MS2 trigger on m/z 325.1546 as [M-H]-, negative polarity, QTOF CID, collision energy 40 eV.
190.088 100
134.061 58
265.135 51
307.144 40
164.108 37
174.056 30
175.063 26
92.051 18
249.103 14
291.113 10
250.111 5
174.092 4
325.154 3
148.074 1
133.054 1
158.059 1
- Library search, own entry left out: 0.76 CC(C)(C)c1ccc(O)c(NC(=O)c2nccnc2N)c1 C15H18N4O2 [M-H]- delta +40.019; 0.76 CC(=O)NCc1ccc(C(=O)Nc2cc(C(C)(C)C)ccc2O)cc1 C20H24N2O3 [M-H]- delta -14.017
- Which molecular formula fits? C19H22N2O3
- What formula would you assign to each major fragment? 307.144 C19H19N2O2-; 265.135 C17H17N2O-; 190.088 C11H12NO2-; 164.108 C10H14NO-; 134.061 C8H8NO-
- Which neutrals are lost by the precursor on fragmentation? H2O (water) to 307.144
- Proper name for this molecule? N-(5-tert-butyl-2-hydroxyphenyl)-4-acetamidobenzamide
- Annotated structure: CC(=O)Nc1ccc(C(=O)Nc2cc(C(C)(C)C)ccc2O)cc1
